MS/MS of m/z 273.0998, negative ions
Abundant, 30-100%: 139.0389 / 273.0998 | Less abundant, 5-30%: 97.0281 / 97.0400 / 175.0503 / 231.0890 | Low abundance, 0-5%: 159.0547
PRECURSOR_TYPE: [M-H]-. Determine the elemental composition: C13H14N4O3. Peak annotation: 231.0890 C11H11N4O2-; 175.0503 C9H7N2O2-; 97.0400 C4H5N2O-. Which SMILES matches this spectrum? Cc1cc(NC(=O)NCc2cccc(C(N)=O)c2)no1. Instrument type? Bruker timsTOF Pro 2. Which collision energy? 20 eV. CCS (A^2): 163.8.
